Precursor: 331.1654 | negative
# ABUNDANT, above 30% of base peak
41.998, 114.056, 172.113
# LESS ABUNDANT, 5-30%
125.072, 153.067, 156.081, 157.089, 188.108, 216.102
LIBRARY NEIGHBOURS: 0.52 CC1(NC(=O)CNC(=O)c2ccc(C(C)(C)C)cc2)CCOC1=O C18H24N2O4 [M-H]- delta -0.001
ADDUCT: [M-H]-
FORMULA: C18H24N2O4
PRECURSOR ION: C18H23N2O4-
FRAGMENTS: 216.102 C13H14NO2-, 188.108 C12H14NO-, 172.113 C12H14N-, 157.089 C11H11N-, 156.081 C11H10N-, 153.067 C7H9N2O2-, 114.056 C5H8NO2-, 41.998 CNO-
SMILES: CC(C)(C)c1ccc(C(=O)NCC(=O)NC(C(=O)O)C2CC2)cc1
INSTRUMENT: Orbitrap ID-X
COLLISION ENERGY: NCE 60
